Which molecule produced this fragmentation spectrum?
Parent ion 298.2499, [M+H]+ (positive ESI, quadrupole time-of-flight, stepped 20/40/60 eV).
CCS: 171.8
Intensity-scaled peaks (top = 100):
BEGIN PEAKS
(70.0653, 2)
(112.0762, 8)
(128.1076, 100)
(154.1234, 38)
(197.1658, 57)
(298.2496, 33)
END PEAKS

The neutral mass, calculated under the [M+H]+ assumption, is 298.2499 - 1.0073 = 297.2426 Da.
Formula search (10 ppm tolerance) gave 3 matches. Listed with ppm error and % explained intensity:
C16H31N3O2 +3.4 ppm, 100%
C9H28FN9O +8.5 ppm, 0%
C11H29F2N7 -8.8 ppm, 0%
The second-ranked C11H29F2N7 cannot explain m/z 154.1234, whereas C16H31N3O2 assigns it as C9H16NO+.
Most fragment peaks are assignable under C16H31N3O2, so it is kept (+3.4 ppm, RDBE 3).
Working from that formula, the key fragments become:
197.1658 C11H21N2O+, loss of C5H11NO
154.1234 C9H16NO+, loss of C7H16N2O
128.1076 C7H14NO+, loss of C9H18N2O
112.0762 C6H10NO+, loss of C10H22N2O
Which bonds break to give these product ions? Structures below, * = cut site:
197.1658 *CCN1CCN(CCC)C(=O)C1(C)C
154.1234 *CCN(CCC)C(=O)C(*)(C)C
128.1076 *CCN1CCOCC1C
112.0762 *CN1CCOCC1C
Note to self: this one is CCCN1CCN(CCN2CCOCC2C)C(C)(C)C1=O, C16H31N3O2.
